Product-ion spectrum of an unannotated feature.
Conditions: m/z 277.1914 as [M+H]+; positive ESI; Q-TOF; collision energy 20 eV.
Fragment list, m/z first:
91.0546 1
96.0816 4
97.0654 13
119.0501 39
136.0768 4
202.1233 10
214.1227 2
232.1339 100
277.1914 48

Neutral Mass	276.1838
Fragments	232.1339 C14H18NO2+, 202.1233 C13H16NO+, 136.0768 C8H10NO+, 119.0501 C8H7O+, 97.0654 C6H9O+, 96.0816 C6H10N+
Formula	C16H24N2O2
Smiles	Cc1ccccc1C(=O)NCC1(N(C)C)CCOCC1
Name	N-{[4-(dimethylamino)oxan-4-yl]methyl}-2-methylbenzamide
